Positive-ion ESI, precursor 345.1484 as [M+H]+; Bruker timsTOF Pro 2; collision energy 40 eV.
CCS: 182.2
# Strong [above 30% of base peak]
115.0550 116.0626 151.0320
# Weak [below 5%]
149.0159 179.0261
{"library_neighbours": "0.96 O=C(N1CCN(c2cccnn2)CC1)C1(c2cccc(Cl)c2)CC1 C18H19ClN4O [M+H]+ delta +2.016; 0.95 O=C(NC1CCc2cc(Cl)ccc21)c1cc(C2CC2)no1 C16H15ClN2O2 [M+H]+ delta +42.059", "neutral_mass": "344.1404", "formula": "C18H21ClN4O", "fragments": "151.0320 C9H8Cl+, 116.0626 C9H8+, 115.0550 C9H7+", "smiles": "O=C(N1CCCC(Cn2cncn2)C1)C1(c2ccc(Cl)cc2)CC1", "name": "1-[1-(4-chlorophenyl)cyclopropanecarbonyl]-3-[(1H-1,2,4-triazol-1-yl)methyl]piperidine"}
